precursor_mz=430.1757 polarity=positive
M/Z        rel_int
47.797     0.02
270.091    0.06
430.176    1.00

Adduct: [M+H]+
Which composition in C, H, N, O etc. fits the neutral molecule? C25H23N3O4
Determine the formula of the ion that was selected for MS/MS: C25H24N3O4+
Candidate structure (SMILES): c1ccc2nc(C)n(-c3ccc(NC(=O)c4cc(OC)cc(OC)c4)c(C)c3)c(=O)c2c1
Instrument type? Orbitrap ID-X
Which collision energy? NCE 20%
